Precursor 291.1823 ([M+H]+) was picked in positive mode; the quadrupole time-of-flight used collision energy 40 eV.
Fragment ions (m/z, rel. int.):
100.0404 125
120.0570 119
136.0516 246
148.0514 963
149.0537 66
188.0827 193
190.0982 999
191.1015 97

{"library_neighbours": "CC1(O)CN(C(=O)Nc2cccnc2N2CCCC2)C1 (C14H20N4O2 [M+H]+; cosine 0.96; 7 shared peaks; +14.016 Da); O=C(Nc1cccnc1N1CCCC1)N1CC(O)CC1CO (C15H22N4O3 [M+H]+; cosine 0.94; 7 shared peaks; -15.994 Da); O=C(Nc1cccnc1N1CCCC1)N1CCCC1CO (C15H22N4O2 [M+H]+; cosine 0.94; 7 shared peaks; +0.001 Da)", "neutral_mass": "290.1743", "formula": "C15H22N4O2", "fragments": "190.0982 C10H12N3O+, 188.0827 C10H10N3O+, 148.0514 C7H6N3O+, 136.0516 C6H6N3O+, 120.0570 C6H6N3+, 100.0404 C4H6NO2+", "name": "(3S)-3-methoxy-N-[2-(pyrrolidin-1-yl)pyridin-3-yl]pyrrolidine-1-carboxamide", "smiles": "COC1CCN(C(=O)Nc2cccnc2N2CCCC2)C1"}
